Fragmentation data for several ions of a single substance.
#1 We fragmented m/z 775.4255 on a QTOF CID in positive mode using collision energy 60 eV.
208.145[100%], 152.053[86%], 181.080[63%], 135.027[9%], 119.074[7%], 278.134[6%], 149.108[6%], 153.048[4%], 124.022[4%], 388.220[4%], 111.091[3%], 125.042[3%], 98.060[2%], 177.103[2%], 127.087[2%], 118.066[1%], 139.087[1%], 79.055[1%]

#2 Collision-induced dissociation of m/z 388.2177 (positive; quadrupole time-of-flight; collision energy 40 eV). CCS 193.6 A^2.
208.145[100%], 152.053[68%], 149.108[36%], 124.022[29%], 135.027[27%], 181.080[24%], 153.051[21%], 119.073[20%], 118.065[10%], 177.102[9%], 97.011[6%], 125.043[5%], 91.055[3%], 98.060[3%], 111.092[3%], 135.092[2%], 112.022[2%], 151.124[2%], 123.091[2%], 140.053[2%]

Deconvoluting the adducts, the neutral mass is 387.2091 from 775.4255 as [2M+H]+; 387.2104 from 388.2177 as [M+H]+.
Which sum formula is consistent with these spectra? C20H29N5OS. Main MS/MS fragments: from the [M+H]+ precursor, 208.145 C11H18N3O+; 152.053 C8H10NS+; 149.108 C9H13N2+; 135.027 C8H7S+; 124.022 C6H6NS+. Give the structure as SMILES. Cc1nn(C)c(C)c1C1C(CNCc2cnc(C3CCC3)s2)CC(=O)N1C.
